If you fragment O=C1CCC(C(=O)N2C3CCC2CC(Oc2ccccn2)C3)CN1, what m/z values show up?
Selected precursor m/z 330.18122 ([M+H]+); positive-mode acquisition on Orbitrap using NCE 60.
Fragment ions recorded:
110.09589 999
96.04388 672
93.06937 372
98.05952 167
91.05373 134
143.08102 85
68.04903 75
126.05438 70
67.05379 68
114.05443 62
70.06466 52
55.01751 50
95.04866 48
82.06462 34
55.05389 27
105.04418 20
